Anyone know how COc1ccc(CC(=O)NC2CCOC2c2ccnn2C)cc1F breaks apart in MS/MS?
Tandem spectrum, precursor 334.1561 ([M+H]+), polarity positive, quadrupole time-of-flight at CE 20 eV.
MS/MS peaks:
mz,intensity,formula
334.1562,100,C17H21FN3O3+
168.1139,97,
252.1036,24,C13H15FNO3+
150.1034,23,
151.0876,12,
139.0566,11,C8H8FO+
316.1463,11,C17H19FN3O2+
86.0608,4,C4H8NO+
138.1034,3,
Collision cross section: 178.9
